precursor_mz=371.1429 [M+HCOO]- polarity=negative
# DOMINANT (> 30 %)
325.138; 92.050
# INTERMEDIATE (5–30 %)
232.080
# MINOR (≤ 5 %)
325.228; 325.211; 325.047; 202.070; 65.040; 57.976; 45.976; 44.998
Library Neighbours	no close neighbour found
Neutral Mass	326.1453
Candidate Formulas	C11H26N4O3S2 (+0.2 ppm), C9H20F2N8OS (-0.6 ppm), C18H24ClFO2 (-0.6 ppm), C16H20F2N2O3 (+1.5 ppm), C19H22N2OS (-1.8 ppm); 20 CHNOPSFCl formulas within 5 ppm
Formula	C19H22N2OS
Precursor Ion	C20H23N2O3S-
Groups	aniline nitrogen, benzene ring
Name	1-phenyl-3-[(4-phenyloxan-4-yl)methyl]thiourea
Smiles	S=C(NCC1(c2ccccc2)CCOCC1)Nc1ccccc1
Instrument	Orbitrap ID-X, MSn scans merged into one pseudo-MS2
Collision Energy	stepped or merged NCE 15/20/40/60
